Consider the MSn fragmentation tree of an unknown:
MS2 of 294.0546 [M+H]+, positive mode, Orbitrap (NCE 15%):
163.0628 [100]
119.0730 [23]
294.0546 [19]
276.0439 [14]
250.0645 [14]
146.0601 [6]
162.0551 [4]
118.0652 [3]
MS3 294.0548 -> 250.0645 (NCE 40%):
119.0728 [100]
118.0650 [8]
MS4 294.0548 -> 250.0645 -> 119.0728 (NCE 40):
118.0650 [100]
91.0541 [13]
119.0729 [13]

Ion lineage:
C12H12N3O4S+ -(CO2)-> C11H12N3O2S+ -(C3H3N2O2S)-> C8H9N+
- Formula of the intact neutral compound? C12H11N3O4S
- 2D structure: O=C(O)c1ccc2c(c1)CCN2S(=O)(=O)c1cnc[nH]1
